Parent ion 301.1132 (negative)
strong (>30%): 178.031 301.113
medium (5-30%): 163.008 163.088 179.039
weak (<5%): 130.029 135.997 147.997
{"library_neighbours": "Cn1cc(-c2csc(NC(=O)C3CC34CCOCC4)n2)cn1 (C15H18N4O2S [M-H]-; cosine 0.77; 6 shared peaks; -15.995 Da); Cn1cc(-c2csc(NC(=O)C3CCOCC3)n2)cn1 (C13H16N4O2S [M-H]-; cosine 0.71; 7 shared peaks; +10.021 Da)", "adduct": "[M-H]-", "formula": "C15H18N4OS", "smiles": "C=CCC(CC=C)C(=O)Nc1nc(-c2cnn(C)c2)cs1", "instrument": "Bruker timsTOF Pro 2", "collision_energy": "stepped 20/40/60 eV", "ccs": "179.7"}
